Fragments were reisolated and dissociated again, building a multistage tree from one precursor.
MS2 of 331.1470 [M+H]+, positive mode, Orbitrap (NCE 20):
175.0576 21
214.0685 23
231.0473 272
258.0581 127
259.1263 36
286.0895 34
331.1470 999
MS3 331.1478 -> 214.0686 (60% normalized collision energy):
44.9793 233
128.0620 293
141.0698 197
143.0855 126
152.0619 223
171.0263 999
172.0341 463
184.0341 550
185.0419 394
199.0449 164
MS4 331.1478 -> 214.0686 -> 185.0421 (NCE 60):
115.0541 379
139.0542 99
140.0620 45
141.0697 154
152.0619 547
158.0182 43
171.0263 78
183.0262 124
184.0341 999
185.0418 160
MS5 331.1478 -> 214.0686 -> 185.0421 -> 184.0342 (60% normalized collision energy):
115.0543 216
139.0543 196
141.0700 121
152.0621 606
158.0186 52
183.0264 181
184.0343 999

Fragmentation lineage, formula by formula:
C18H23N2O2S+ -(C5H11NO2)-> C13H12NS+ -(CH3N)-> C12H9S+ -(H)-> C12H8S+
Deduce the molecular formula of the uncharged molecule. C18H22N2O2S
What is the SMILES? C(CC(C#N)(C(=O)OCC)c1csc2ccc(C)cc12)N(C)C
Identified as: ethyl 2-cyano-4-(dimethylamino)-2-(5-methyl-1-benzothien-3-yl)butanoate
